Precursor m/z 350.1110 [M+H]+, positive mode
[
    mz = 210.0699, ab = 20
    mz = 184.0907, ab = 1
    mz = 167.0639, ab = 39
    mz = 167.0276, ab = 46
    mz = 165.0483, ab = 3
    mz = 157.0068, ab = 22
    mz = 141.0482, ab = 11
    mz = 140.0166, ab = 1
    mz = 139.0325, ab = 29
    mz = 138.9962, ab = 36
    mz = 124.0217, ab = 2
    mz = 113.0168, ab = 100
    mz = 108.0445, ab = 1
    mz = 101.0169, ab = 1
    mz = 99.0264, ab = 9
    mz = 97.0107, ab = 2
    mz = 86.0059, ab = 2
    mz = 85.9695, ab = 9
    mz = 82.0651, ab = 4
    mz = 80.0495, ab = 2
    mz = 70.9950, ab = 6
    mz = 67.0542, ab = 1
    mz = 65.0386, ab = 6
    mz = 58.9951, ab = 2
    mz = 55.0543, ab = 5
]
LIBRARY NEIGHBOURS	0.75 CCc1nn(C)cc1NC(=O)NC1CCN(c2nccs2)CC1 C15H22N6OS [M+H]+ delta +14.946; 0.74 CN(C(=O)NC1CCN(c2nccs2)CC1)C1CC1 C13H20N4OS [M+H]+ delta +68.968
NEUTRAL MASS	349.1031
FORMULA	C15H19N5OS2
FRAGMENTS	167.0639 C8H11N2S+, 167.0276 C7H7N2OS+, 139.0325 C6H7N2S+, 138.9962 C5H3N2OS+, 113.0168 C4H5N2S+
GROUPS	urea; piperidine; thiazole
SMILES	N(C(=O)NC1CCN(c2nccs2)CC1)c1nc(C2CC2)cs1
INSTRUMENT	Orbitrap ID-X
COLLISION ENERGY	NCE 60%
